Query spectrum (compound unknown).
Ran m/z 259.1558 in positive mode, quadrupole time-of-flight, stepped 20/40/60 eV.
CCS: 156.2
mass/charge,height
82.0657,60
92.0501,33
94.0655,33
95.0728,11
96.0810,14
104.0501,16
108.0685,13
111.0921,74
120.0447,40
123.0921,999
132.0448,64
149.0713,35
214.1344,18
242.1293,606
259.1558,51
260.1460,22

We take [M+H]+, so the intact neutral weighs 259.1558 - 1.0073 = 258.1485 Da.
For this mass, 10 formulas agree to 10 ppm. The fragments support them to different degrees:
C6H20ClFN8 +0.7 ppm, 80%
C14H18N4O +1.8 ppm, 99%
C11H19FN4O2 -2.6 ppm, 61%
C12H23N2O2P -4.6 ppm, 62%
C7H15FN10 +7.8 ppm, 62%
C6H20ClFN8 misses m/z 214.1344; C14H18N4O gets it as C13H16N3+.
C14H18N4O (+1.8 ppm, RDBE 8) gives the best fit to the product ions.
Fragment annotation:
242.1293 C14H16N3O+, loss of ammonia (H3N)
149.0713 C8H9N2O+, loss of C6H10N2
132.0448 C8H6NO+, loss of C6H13N3
123.0921 C7H11N2+, loss of C7H8N2O
120.0447 C7H6NO+, loss of C7H13N3
111.0921 C6H11N2+, loss of C8H8N2O
94.0655 C6H8N+, loss of C8H11N3O
92.0501 C6H6N+, loss of C8H13N3O
Spectrum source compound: Cc1nn(C)c(C)c1CNc1cccc(C(N)=O)c1, C14H18N4O.
